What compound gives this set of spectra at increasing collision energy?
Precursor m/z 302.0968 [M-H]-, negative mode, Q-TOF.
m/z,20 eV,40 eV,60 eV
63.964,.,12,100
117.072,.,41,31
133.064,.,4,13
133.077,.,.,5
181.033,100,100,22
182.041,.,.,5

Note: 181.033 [C9H9O2S-] is the top peak at low CE, replaced by 63.964 [O2S-] once the energy is high.
- What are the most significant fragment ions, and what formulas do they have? 181.033 C9H9O2S-, 117.072 C9H9-, 63.964 O2S-
- Candidate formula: C15H17N3O2S
- Compound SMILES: O=S(=O)(Cc1nc(C2CC2)n[nH]1)c1ccc2c(c1)CCC2
